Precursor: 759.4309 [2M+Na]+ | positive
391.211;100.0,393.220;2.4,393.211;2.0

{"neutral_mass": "368.2212", "formula": "C21H28N4O2", "fragments": "391.211 C21H28N4NaO2+", "rdbe": "10", "instrument": "Bruker timsTOF Pro 2", "collision_energy": "40 eV", "ccs": "270.7"}
